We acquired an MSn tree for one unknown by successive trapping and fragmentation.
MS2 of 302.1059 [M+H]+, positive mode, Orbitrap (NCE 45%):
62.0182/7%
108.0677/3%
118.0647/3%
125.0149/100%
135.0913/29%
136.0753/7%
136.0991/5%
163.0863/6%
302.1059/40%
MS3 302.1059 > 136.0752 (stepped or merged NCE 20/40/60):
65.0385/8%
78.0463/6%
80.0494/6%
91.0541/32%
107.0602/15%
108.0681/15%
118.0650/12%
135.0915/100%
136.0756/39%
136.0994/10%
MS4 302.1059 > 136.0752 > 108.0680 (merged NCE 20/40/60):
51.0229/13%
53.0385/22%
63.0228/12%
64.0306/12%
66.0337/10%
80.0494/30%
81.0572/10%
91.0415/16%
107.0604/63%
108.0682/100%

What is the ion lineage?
C16H17ClN3O+ -(C8H7ClN2)-> C8H10NO+
What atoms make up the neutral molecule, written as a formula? C16H16ClN3O. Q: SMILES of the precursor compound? O=C(NCc1ccccc1Cl)c1cc2c(nn1)CCCC2.
